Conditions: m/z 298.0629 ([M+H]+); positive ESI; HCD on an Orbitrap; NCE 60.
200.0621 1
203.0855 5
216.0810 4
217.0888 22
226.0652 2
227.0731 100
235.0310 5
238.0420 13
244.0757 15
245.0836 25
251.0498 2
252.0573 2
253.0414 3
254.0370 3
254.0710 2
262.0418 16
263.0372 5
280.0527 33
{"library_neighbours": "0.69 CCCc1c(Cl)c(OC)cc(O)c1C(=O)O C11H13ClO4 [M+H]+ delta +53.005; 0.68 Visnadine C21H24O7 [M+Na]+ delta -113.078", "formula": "C17H12ClNO2", "precursor_ion": "C17H13ClNO2+", "fragments": "280.0527 C17H11ClNO+, 245.0836 C17H11NO+, 244.0757 C17H10NO+, 238.0420 C15H9ClN+, 217.0888 C16H11N+", "smiles": "CC(=O)c1c(-c2ccccc2)c2cc(Cl)ccc2[nH]c1=O"}
